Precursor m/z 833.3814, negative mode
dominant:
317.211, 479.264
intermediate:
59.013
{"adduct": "[M+HCOO]-", "neutral_mass": "788.3831", "formula": "C38H60O17", "fragments": "479.264 C26H39O8-, 317.211 C20H29O3-, 59.013 C2H3O2-", "class": "Prenol lipids", "smiles": "C=C1CC23CCC4C(C)(C(=O)OC5OC(CO)C(O)C(O)C5O)CCCC4(C)C2CCC1(OC1OC(CO)C(O)C(O)C1OC1OC(C)C(O)C(O)C1O)C3", "name": "Dulcoside A", "instrument": "Orbitrap ID-X", "collision_energy": "60% (normalized)"}
